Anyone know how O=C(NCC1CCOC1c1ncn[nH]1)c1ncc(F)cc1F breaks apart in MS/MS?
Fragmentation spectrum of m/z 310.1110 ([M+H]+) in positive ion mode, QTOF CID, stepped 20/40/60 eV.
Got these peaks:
[
78.0347 7
82.0407 7
83.0496 11 [C5H7O+]
95.0611 8
96.0201 5
96.0575 4
110.0719 6
114.0154 90 [C5H2F2N+]
120.0562 4
122.0718 62 [C6H8N3+]
124.0875 10
132.0260 4
134.0719 19
140.0825 74
142.0103 76 [C6H2F2NO+]
152.0824 54
159.0371 3 [C6H5F2N2O+]
171.0370 34 [C7H5F2N2O+]
292.1015 5 [C13H12F2N5O+]
310.1119 100 [C13H14F2N5O2+]
]
CCS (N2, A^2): 166.5
